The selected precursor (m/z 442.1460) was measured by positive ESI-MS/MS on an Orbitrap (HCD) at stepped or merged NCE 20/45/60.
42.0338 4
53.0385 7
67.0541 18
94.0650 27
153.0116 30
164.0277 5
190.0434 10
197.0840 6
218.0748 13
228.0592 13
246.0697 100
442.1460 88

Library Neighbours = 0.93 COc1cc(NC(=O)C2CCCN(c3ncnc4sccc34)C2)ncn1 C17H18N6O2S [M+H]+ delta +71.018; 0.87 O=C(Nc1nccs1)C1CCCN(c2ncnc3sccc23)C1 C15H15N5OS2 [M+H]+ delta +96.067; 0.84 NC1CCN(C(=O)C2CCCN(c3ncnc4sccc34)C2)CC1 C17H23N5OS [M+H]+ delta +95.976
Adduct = [M+H]+
Candidate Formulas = C24H21F2NO5 (-0.1 ppm), C18H29ClFNO6S (-0.2 ppm), C22H24ClN5OS (-0.6 ppm), C14H27F3NO9P (+2.7 ppm), C12H25F2N3O12 (-4.3 ppm); 113 CHNOPSFCl formulas within 5 ppm
Formula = C22H24ClN5OS
Fragments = 246.0697 C12H12N3OS+, 94.0650 C6H8N+, 67.0541 C5H7+
Smiles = O=C(C1CCCN(c2nc3cccnc3s2)C1)N1CCN(c2cccc(Cl)c2)CC1
Name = 1-(3-CHLOROPHENYL)-4-(1-{[1,3]THIAZOLO[5,4-B]PYRIDIN-2-YL}PIPERIDINE-3-CARBONYL)PIPERAZINE
